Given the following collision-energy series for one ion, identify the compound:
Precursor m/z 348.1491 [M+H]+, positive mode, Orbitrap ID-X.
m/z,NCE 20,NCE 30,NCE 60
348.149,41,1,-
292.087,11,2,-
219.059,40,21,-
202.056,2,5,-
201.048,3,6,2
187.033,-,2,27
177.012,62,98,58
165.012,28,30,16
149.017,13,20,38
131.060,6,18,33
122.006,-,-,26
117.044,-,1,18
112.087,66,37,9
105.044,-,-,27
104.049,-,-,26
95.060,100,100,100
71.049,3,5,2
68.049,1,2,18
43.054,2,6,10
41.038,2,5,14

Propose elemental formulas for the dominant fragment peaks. 292.087 C12H14N5O2S+, 219.059 C11H11N2OS+, 187.033 C10H7N2S+, 177.012 C8H5N2OS+, 165.012 C7H5N2OS+, 149.017 C7H5N2S+, 131.060 C8H7N2+, 122.006 C6H4NS+. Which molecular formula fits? C16H21N5O2S. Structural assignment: CCCCNc1cc(C#N)ccc1S(=O)(=O)NCCc1cn[nH]c1.
